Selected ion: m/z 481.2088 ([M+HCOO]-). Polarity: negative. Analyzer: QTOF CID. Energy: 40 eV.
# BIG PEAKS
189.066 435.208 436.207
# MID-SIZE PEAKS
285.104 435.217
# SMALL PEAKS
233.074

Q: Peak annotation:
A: 189.066 C10H9N2O2-
Q: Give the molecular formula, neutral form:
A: C24H28N4O4
Q: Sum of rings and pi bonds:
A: 13
Q: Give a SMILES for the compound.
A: COCc1nnc(-c2cccc(C(=O)NCC3CN(Cc4ccccc4)CCCO3)c2)o1
